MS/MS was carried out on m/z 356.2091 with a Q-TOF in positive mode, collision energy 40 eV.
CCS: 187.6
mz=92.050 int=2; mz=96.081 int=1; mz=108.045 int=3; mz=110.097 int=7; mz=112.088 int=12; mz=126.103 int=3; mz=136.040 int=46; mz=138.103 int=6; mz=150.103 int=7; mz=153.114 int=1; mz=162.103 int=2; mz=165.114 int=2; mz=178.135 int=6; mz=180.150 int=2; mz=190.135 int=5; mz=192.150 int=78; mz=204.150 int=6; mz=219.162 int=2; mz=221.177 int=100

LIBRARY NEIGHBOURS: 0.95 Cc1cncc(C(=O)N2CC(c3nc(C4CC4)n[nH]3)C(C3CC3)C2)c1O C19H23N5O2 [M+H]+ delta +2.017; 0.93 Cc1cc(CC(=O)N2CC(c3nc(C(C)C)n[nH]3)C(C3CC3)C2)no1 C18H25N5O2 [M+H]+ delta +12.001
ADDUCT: [M+H]+
FORMULA: C19H25N5O2
PRECURSOR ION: C19H26N5O2+
FRAGMENTS: 221.177 C12H21N4+, 192.150 C11H18N3+, 136.040 C7H6NO2+
GROUPS: amide; pyridine; pyrrolidine
SMILES: Cc1cncc(C(=O)N2CC(c3nc(C(C)C)n[nH]3)C(C3CC3)C2)c1O
